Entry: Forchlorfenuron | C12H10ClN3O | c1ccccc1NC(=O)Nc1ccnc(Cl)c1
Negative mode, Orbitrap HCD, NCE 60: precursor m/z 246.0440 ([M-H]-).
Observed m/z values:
strong (>30%): 91.0297 92.0501 127.0064
medium (5-30%): 50.0032
weak (<5%): 40.0189 64.0188
